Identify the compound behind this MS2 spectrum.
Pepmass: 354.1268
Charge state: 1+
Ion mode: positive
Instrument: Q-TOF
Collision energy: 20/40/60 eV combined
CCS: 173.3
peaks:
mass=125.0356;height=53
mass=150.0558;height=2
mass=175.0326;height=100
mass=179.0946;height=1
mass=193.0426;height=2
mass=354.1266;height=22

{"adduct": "[M+H]+", "formula": "C16H17F2N3O4", "smiles": "COc1ccc2c(c1)N(C(=O)c1cc(OC(F)F)n(C)n1)CC(C)O2"}
